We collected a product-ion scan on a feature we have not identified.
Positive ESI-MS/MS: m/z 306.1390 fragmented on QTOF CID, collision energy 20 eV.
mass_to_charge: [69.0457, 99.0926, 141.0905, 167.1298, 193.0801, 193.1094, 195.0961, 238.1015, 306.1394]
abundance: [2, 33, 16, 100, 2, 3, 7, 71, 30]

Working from [M+H]+: M = 306.1390 - 1.0073 = 305.1317 Da.
27 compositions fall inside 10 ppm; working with C14H19N5OS (+2.3 ppm; RDBE 8).
Fragment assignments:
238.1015 C11H16N3OS+, loss of C3H4N2
167.1298 C8H15N4+, loss of C6H5NOS
141.0905 C6H11N3O+, loss of C8H9N2S
99.0926 C5H11N2+, loss of C9H9N3OS
Here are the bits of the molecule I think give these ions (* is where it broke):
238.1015 *C1CN(C(=O)NCc2ccsc2)CCN1C
167.1298 *N1CCN(C)C(c2ncc[nH]2)C1
141.0905 *NC(=O)N1CCN(C)C(*)C1
99.0926 *C1CN(*)CCN1C
The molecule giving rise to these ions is CN1CCN(C(=O)NCc2ccsc2)CC1c1ncc[nH]1 (C14H19N5OS).
No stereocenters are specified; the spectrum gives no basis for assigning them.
